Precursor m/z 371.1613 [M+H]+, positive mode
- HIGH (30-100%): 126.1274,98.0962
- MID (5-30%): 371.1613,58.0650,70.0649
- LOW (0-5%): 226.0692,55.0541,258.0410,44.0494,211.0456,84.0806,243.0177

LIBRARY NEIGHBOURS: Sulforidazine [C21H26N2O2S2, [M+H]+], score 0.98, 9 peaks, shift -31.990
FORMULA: C21H26N2S2
FRAGMENTS: 226.0692 C14H12NS+; 126.1274 C8H16N+; 98.0962 C6H12N+; 70.0649 C4H8N+; 58.0650 C3H8N+
SMILES: CSc1ccc2c(c1)N(CCC1CCCCN1C)c1ccccc1S2
INSTRUMENT: Orbitrap ID-X
COLLISION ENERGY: stepped or merged NCE 20/30/60
